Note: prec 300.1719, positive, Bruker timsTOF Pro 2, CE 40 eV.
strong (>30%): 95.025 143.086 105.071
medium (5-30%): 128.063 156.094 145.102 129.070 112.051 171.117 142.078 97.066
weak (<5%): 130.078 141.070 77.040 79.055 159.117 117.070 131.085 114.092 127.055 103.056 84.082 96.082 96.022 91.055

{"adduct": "[M+H]+", "neutral_mass": "299.1634", "formula": "C17H21N3O2", "name": "N-{[4-(2-methylphenyl)oxan-4-yl]methyl}-1H-pyrazole-4-carboxamide", "smiles": "Cc1ccccc1C1(CNC(=O)c2cn[nH]c2)CCOCC1"}
